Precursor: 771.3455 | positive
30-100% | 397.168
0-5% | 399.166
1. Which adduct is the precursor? [2M+Na]+
2. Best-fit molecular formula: C19H26N4O2S
3. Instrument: Bruker timsTOF Pro 2
4. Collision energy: 20/40/60 eV combined
5. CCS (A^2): 248.3
